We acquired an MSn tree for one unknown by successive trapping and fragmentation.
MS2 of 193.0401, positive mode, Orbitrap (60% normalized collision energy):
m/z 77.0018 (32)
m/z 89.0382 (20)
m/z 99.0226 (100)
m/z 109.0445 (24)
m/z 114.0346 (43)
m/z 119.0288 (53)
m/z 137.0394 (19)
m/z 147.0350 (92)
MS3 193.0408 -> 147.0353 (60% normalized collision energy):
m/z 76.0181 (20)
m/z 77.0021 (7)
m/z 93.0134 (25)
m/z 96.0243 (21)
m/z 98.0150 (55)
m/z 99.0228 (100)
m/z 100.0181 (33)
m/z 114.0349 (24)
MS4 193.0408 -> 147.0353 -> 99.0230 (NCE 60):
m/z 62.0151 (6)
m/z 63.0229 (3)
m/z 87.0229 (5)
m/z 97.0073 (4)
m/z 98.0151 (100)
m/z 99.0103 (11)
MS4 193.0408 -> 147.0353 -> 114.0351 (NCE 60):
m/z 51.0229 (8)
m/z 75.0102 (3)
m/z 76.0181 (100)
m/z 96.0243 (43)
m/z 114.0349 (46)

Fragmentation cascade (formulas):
C9H6FN2O2+ -(CH2O2)-> C8H4FN2+ -(FHN2)-> C8H3+
By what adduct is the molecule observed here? [M+H]+. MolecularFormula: C9H5FN2O2. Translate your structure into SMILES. O=C(O)c1cc2ccc(F)cc2nn1.
